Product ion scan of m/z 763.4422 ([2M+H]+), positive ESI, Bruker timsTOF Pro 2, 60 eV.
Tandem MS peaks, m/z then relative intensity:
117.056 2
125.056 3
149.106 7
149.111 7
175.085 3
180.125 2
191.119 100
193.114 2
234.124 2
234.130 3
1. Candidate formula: C21H27N5O2
2. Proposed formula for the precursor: C42H55N10O4+
3. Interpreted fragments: 191.119 C11H15N2O+; 149.106 C9H13N2+
4. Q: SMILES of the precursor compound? CC1CN(c2ccc(CNC(=O)N(Cc3ccccn3)C3CC3)cn2)CCO1
